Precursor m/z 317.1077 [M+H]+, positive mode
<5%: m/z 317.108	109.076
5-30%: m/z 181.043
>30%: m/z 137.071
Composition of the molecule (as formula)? C15H16N4O2S. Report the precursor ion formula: C15H17N4O2S+. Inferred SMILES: COc1ncc(Cn2cnc3sc(C)c(C)c3c2=O)c(C)n1. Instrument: Orbitrap ID-X. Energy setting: NCE 30.
